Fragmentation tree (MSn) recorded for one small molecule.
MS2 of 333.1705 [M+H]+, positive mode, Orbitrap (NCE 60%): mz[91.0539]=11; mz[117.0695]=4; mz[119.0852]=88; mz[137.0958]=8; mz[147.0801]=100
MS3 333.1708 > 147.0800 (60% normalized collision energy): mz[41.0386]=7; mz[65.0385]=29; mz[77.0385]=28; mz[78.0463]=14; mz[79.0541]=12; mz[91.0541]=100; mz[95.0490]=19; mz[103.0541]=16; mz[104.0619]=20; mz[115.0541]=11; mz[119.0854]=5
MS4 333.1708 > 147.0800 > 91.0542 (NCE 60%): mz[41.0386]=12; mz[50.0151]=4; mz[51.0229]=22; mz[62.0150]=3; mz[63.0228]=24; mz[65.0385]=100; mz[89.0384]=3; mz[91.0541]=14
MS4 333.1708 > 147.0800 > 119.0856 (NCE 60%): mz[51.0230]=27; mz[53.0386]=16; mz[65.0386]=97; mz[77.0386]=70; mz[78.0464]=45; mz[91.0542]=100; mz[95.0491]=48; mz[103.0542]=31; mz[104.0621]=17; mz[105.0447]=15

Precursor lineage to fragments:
C20H21N4O+ -(C10H10N4)-> C10H11O+ -(C3H4O)-> C7H7+
C20H21N4O+ -(C10H10N4)-> C10H11O+ -(CO)-> C9H11+
formula	C20H20N4O
smiles	Cc1cc(C)c(C(=O)NCc2nccnc2-c2cccnc2)c(C)c1
